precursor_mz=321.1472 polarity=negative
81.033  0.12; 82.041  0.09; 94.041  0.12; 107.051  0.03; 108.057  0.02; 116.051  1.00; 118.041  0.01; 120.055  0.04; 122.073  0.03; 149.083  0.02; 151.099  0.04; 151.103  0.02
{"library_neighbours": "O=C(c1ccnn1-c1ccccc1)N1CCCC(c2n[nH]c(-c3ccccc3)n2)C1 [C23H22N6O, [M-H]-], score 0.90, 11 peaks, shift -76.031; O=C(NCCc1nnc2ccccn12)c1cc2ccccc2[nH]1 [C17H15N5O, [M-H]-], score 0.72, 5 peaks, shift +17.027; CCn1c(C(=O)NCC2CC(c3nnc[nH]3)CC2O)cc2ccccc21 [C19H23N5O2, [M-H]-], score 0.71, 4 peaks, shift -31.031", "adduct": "[M-H]-", "candidate_formulas": "C14H27O6P (-0.2 ppm), C17H18N6O (+0.8 ppm), C12H24FN4O3P (-7.9 ppm); 39 CHNOPSFCl formulas within 10 ppm", "formula": "C17H18N6O", "rdbe": "12", "smiles": "O=C(c1ccnn1-c1ccccc1)N1CCCC(c2nnc[nH]2)C1", "instrument": "Bruker timsTOF Pro 2", "collision_energy": "60 eV", "ccs": "176.2"}
